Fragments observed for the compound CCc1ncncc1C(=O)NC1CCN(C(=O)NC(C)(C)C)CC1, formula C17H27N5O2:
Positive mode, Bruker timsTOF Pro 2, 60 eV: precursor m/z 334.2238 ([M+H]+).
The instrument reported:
DOMINANT (>30%): 135.0563 [C7H7N2O+] 107.0613 [C6H7N2+] 80.0498 [C5H6N+] | INTERMEDIATE (5-30%): 84.0811 [C5H10N+] 79.0291 [C4H3N2+] 108.0450 [C6H6NO+] | MINOR (<5%): 67.0544 [C5H7+] 131.0613
